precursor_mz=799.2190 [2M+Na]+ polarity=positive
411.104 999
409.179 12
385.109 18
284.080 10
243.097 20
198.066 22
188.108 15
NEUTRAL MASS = 388.1147
FORMULA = C19H15F3N4O2
PRECURSOR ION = C38H30F6N8NaO4+
SMILES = O=C(Nc1cccc(OCC(F)(F)F)c1)c1ccc(Nc2ncccn2)cc1
INSTRUMENT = Bruker timsTOF Pro 2
COLLISION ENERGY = 60 eV
CCS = 277.0
